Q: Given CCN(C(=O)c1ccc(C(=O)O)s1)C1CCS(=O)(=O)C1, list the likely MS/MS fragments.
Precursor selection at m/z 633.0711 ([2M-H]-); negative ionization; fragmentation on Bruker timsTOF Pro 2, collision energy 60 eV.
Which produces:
[126.0023, 9] (C5H4NOS-),
[154.0334, 32] (C7H8NOS-),
[208.0805, 3] (C11H14NOS-),
[272.0420, 100] (C11H14NO3S2-)
CCS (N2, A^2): 236.3
